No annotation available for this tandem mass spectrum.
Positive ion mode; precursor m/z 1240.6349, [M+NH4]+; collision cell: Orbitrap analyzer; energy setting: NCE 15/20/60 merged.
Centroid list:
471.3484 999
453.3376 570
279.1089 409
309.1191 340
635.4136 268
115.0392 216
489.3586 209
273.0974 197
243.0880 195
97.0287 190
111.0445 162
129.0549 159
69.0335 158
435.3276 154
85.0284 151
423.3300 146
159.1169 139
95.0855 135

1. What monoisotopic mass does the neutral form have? 1222.5982
2. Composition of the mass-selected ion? C58H98NO27+
3. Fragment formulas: 309.1191 C12H21O9+; 279.1089 C11H19O8+; 273.0974 C12H17O7+; 243.0880 C11H15O6+; 115.0392 C5H7O3+
4. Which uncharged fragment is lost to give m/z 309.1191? C46H77NO18
5. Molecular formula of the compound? C58H94O27
6. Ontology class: Lipids and lipid-like molecules > Prenol lipids
7. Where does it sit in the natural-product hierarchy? Terpenoids / Triterpenoids
8. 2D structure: CC1OC(OC2C(OC(=O)C34CCC(C)(C)CC3C3=CCC5C6(C)CC(O)C(OC7OC(CO)C(O)C(O)C7O)C(C)(CO)C6CCC5(C)C3(C)CC4)OC(CO)C(O)C2O)C(O)C(OC2OCC(O)(CO)C2O)C1OC1OCC(O)C(O)C1O
9. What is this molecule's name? Polygalasaponin V
10. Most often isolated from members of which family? Polygalaceae
